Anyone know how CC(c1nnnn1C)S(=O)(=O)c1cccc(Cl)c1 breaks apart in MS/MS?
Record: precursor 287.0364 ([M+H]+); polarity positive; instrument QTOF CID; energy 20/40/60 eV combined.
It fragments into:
244.0196 100
112.0748 87
158.9669 71 C6H4ClOS+
68.0501 37
287.0365 34 C10H12ClN4O2S+
69.0577 18
130.9719 15 C5H4ClS+
111.0668 9 C4H7N4+
111.0001 6 C6H4Cl+
230.0035 4
77.0394 3 C6H5+
176.9772 3 C6H6ClO2S+
